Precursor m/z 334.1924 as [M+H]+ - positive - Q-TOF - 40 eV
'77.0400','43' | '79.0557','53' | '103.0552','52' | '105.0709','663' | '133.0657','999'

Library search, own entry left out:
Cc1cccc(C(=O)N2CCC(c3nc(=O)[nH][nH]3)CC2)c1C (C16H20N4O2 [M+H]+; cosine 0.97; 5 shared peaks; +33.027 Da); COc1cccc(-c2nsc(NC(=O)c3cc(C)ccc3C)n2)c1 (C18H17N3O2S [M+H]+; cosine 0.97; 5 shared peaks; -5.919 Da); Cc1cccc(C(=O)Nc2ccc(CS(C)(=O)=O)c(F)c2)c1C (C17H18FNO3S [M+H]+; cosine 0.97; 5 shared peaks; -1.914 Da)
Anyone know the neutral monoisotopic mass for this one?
333.1841
Which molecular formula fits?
C21H23N3O
Can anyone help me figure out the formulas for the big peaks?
133.0657 C9H9O+, 105.0709 C8H9+, 79.0557 C6H7+
Tentative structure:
Cc1ccc(C)c(C(=O)N2CCN(Cc3ccc(C#N)cc3)CC2)c1
